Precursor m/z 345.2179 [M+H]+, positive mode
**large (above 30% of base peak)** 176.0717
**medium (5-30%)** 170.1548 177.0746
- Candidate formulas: C20H28N2O3 (+1.8 ppm), C20H31ClF2 (+6.9 ppm), C18H27F3N2O (+8.9 ppm), C25H28O (-9.9 ppm); 27 CHNOPSFCl formulas within 10 ppm
- Deduce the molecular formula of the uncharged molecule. C20H28N2O3
- Index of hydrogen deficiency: 8
- What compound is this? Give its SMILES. C(C(=O)NC(C)c1ccc2c(c1)NC(=O)CO2)C1CCC(C)(C)CC1
- Instrument: Bruker timsTOF Pro 2
- Which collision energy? 20 eV
- CCS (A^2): 193.3
